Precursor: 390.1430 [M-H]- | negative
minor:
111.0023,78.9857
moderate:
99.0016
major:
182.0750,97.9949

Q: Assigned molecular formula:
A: C18H25N5OS2
Q: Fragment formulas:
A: 182.0750 C8H12N3S-; 111.0023 C4H3N2S-; 97.9949 C3H2N2S-
Q: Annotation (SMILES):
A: C(C)C1CCc2nc(NC(=O)N3CCCN(c4nccs4)CC3)sc2C1
Q: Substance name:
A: N-(6-ethyl-4,5,6,7-tetrahydro-1,3-benzothiazol-2-yl)-4-(1,3-thiazol-2-yl)-1,4-diazepane-1-carboxamide
Q: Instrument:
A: Bruker timsTOF Pro 2
Q: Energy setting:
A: 40 eV
Q: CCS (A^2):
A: 203.4
